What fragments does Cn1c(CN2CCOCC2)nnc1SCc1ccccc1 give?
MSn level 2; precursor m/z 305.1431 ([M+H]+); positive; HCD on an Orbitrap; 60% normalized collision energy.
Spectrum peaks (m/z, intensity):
100.076,1.000 = C5H10NO+ | 91.054,0.866 = C7H7+ | 72.081,0.031 = C4H10N+ | 70.065,0.090 = C4H8N+ | 56.050,0.058 = C3H6N+
